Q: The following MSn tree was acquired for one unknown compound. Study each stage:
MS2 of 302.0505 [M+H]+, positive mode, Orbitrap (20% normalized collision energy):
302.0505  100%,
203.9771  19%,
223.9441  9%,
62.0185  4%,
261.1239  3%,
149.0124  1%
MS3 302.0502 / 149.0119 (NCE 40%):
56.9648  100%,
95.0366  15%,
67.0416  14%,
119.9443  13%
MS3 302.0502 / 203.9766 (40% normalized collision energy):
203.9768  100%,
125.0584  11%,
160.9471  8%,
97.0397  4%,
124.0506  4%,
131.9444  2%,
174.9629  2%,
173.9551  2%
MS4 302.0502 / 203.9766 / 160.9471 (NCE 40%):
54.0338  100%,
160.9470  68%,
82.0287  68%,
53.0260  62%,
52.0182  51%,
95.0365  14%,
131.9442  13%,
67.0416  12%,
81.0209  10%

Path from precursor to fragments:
C11H17BrN3O2+, minus C6H10O gives C5H7BrN3O+, minus CH3N2 gives C4H4BrNO+
Composition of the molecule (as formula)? C11H16BrN3O2
SMILES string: Cn1ncc(NC2CCC(O)CC2)c(Br)c1=O
